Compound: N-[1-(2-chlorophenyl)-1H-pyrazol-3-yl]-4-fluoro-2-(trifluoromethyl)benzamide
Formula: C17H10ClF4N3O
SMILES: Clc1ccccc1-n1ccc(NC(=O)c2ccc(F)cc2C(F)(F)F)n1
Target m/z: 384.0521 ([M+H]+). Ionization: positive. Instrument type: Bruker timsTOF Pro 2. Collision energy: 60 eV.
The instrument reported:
strong (>30%): 142.053 163.017 [C7H3F4+] 191.012 [C8H3F4O+]
medium (5-30%): 111.000 [C6H4Cl+] 114.034 115.042 123.000 141.045 [C9H5N2+] 148.022 149.016 150.011 170.022 [C8H3F3N+] 177.022 [C9H6ClN2+]
weak (<5%): 75.024 113.020 344.040 [C17H9ClF2N3O+] 366.042 [C17H9ClF4N3+]
Ion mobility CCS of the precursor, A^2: 178.4
